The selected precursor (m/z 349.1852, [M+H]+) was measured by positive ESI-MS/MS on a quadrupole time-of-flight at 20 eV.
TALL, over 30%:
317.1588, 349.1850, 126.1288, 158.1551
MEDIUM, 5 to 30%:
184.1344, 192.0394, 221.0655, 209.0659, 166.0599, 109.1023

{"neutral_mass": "348.1773", "precursor_ion": "C15H24F3N4O2+", "fragments": "317.1588 C14H20F3N4O+, 221.0655 C7H8F3N4O+, 209.0659 C6H8F3N4O+, 192.0394 C6H5F3N3O+, 184.1344 C10H18NO2+, 166.0599 C5H7F3N3+, 158.1551 C9H20NO+, 126.1288 C8H16N+", "neutral_losses": "CH4O (methanol) to 317.1588", "formula": "C15H23F3N4O2", "rdbe": "5", "groups": "methoxy; urea; pyrrolidine; pyrazole; trifluoromethyl", "smiles": "n1(CC(F)(F)F)ccc(NC(=O)N2CCCC2(CCC)COC)n1"}
